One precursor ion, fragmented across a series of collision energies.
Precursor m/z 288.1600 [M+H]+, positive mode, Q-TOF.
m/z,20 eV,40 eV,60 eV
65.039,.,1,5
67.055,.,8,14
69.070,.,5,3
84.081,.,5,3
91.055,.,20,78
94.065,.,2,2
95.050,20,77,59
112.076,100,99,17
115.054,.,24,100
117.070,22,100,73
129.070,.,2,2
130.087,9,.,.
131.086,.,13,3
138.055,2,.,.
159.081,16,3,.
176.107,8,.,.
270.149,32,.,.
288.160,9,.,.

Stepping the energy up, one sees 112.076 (C6H10NO+) lose its lead to 115.054 (C9H7+).
1. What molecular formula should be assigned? C17H21NO3
2. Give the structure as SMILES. C=CC(CC(=O)NC1CCCC1C(=O)O)c1ccccc1
